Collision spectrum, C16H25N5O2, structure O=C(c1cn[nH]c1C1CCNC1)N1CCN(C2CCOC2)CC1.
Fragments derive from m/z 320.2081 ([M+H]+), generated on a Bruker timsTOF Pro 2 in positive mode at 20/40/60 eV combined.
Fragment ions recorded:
92.0497 (69, C6H6N+), 107.0607 (45, C6H7N2+), 117.0450 (25, C7H5N2+), 119.0609 (187, C7H7N2+), 135.0561 (69, C7H7N2O+), 136.0521 (38, C6H6N3O+), 136.0878 (22, C7H10N3+), 146.0719 (116, C8H8N3+), 147.0558 (119, C8H7N2O+), 157.1344 (183, C8H17N2O+), 164.0826 (603, C8H10N3O+), 320.2089 (999, C16H26N5O2+)
